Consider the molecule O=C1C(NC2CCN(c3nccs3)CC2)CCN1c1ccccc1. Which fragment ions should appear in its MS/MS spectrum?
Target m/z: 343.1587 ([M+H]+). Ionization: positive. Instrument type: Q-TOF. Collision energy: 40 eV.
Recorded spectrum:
INTENSE, > 30 %: [113.0176 [C4H5N2S+] 167.0643 [C8H11N2S+]]
MODERATE, 5–30 %: [139.0332 [C6H7N2S+]]
FAINT, ≤ 5 %: [86.0063 [C3H4NS+] 106.0662 [C7H8N+] 155.0648 [C7H11N2S+]]
